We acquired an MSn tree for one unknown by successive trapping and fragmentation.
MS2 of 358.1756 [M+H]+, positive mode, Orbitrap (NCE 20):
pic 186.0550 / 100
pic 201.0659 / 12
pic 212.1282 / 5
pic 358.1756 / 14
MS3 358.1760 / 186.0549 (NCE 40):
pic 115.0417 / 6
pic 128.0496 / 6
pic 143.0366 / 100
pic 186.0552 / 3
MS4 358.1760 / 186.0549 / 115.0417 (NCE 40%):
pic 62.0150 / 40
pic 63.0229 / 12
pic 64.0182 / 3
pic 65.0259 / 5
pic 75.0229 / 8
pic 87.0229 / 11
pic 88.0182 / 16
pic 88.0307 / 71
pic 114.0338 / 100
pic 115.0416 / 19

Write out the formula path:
C19H24N3O4+, minus C8H16N2O2 gives C11H8NO2+, minus C3H3O2 gives C8H5N+
Formula: C19H23N3O4
Smiles: CCOC(=O)N1CCC(NC(=O)c2c(OC)cnc3ccccc23)CC1
